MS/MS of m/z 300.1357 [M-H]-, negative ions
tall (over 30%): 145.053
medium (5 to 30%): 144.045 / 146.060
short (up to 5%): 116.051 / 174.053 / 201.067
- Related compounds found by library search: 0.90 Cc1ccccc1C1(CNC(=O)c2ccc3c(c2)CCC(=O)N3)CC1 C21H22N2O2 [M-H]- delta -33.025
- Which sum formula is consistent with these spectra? C16H19N3O3
- Give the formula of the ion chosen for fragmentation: C16H18N3O3-
- Main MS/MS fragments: 201.067 C11H9N2O2-, 145.053 C9H7NO-, 144.045 C9H6NO-
- Best-matching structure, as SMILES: CC1(C)C(=O)NCCN1C(=O)c1ccc2c(c1)CCC(=O)N2
- Instrument: Bruker timsTOF Pro 2
- Energy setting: 60 eV
- Collision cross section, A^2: 178.4
